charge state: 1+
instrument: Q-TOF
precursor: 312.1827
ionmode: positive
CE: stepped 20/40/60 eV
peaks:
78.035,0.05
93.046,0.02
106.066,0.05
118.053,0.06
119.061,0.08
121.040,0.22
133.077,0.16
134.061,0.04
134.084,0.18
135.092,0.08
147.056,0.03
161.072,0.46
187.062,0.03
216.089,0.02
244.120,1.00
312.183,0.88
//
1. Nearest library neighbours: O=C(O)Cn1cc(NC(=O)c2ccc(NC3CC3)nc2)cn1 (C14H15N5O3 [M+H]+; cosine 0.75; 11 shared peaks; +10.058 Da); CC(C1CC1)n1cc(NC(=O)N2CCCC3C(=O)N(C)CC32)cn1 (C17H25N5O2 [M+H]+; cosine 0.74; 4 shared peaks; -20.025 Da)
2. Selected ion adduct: [M+H]+
3. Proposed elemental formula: C17H21N5O
4. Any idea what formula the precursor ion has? C17H22N5O+
5. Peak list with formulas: 244.120 C12H14N5O+; 161.072 C9H9N2O+; 135.092 C8H11N2+; 134.084 C8H10N2+; 133.077 C8H9N2+; 121.040 C6H5N2O+; 119.061 C7H7N2+; 118.053 C7H6N2+
6. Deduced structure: CC(C1CC1)n1cc(NC(=O)c2ccc(NC3CC3)nc2)cn1
